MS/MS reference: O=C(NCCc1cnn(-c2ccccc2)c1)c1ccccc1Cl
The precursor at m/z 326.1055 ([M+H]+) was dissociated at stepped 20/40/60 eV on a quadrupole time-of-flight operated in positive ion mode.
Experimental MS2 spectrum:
138.9950:100[C7H4ClO+] 326.1059:43[C18H17ClN3O+] 171.0924:33[C11H11N2+] 110.9999:32[C6H4Cl+] 77.0385:11[C6H5+] 104.0496:7[C7H6N+] 130.0656:5[C9H8N+] 75.0228:5[C6H3+] 144.0809:5 156.0681:3[C10H8N2+]
